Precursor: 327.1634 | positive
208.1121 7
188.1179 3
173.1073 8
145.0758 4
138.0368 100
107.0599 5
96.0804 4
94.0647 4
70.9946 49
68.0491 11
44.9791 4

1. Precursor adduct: [M+H]+
2. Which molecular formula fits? C18H22N4S
3. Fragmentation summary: 173.1073 C11H13N2+, 145.0758 C9H9N2+, 138.0368 C7H8NS+, 107.0599 C6H7N2+, 96.0804 C6H10N+, 94.0647 C6H8N+, 68.0491 C4H6N+
4. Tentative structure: c1cccc(N2CC3CCN(Cc4csc(C5CC5)n4)C3C2)n1
5. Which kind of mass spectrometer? Orbitrap ID-X
6. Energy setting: NCE 60
